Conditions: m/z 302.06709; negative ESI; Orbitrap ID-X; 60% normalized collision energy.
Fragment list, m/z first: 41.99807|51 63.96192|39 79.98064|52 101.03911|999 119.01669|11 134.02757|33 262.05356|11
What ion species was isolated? [M-H]-. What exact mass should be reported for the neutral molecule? 303.0741. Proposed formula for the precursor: C13H14F2NO3S-. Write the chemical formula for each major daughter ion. 134.02757 C4H8NO2S-, 101.03911 C8H5-, 79.98064 H2NO2S-, 63.96192 O2S-, 41.99807 CNO-. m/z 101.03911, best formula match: C8H5-. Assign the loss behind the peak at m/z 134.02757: C9H6F2O. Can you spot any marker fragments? 41.99807 = cyanate. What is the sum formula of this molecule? C13H15F2NO3S. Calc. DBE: 6. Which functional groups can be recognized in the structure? amide; sulfonamide; benzene ring. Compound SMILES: CC1(S(=O)(=O)NC(=O)C(F)(F)Cc2ccccc2)CC1.
